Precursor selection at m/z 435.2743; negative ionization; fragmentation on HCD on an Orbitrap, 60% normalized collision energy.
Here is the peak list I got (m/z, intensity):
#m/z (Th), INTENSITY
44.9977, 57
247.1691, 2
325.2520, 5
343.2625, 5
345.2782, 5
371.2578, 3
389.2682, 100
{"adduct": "[M+HCOO]-", "candidate_formulas": "C25H39FS (+1.1 ppm), C24H38O4 (-2.3 ppm), C15H32F2N10 (-4.7 ppm); 10 CHNOPSFCl formulas within 5 ppm", "formula": "C24H38O4", "class": "Bile acids, alcohols and derivatives", "name": "12-Ketolithocholic acid", "smiles": "CC(CCC(=O)O)C1CCC2C3CCC4CC(O)CCC4(C)C3CC(=O)C12C"}
